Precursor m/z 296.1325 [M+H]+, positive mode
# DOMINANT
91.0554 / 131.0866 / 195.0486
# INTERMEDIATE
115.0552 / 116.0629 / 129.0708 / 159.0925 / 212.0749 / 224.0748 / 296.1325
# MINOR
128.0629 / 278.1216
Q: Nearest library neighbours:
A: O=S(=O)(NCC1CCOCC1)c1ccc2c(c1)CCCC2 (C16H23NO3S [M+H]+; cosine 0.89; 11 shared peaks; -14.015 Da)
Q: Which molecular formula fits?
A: C15H21NO3S
Q: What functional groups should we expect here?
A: sulfonamide; benzene ring
Q: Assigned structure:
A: CC1(CNS(=O)(=O)c2ccc3c(c2)CCCC3)COC1
Q: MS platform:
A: Bruker timsTOF Pro 2
Q: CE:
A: 20/40/60 eV combined
Q: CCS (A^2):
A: 167.4
